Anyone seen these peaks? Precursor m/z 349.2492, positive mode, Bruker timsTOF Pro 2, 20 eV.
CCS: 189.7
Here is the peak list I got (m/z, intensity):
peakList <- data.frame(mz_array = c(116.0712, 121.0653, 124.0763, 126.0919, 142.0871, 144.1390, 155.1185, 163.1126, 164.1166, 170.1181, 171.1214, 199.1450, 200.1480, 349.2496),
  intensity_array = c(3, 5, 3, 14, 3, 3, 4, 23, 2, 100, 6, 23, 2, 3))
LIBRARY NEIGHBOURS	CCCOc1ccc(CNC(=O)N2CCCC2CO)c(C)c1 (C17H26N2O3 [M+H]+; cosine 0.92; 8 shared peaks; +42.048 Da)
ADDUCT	[M+H]+
CANDIDATE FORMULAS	C17H33FN2O4 (-1.5 ppm), C20H32N2O3 (+1.8 ppm), C15H33ClN6O (+4.3 ppm); 17 CHNOPSFCl formulas within 10 ppm
FORMULA	C20H32N2O3
RDBE	6
GROUPS	urea; benzene ring; piperidine
SMILES	CCCOc1ccc(CNC(=O)N2CCCC(COCC)C2)c(C)c1
